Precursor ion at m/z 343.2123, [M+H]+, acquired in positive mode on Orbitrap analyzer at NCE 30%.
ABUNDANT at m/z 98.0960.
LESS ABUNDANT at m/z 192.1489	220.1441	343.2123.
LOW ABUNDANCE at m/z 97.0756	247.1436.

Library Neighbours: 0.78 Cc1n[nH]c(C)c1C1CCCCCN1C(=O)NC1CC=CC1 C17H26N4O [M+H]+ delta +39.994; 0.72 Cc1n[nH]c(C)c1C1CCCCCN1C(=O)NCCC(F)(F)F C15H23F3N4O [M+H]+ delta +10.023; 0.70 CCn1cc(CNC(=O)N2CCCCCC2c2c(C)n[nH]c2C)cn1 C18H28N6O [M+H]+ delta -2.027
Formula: C19H26N4O2
Smiles: CCc1nccn1CC1CCN(C(=O)Nc2ccccc2OC)CC1
